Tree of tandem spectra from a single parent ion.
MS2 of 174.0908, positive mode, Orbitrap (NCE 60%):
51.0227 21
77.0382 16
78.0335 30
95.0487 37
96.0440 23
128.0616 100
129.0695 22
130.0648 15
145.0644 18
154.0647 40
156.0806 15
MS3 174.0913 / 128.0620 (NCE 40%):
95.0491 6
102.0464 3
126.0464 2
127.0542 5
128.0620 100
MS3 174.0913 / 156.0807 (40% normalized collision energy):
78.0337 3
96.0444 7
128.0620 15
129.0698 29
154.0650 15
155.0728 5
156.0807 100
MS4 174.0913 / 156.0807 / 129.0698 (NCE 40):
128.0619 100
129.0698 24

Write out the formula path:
C11H12NO+, minus CH4NO gives C10H8+
C11H12NO+, minus H2O gives C11H10N+, minus CHN gives C10H9+
Which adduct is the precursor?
[M+H-H2O]+
Suggest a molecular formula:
C11H13NO2
SMILES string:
O=C(O)c1ccccc1N1CCCC1
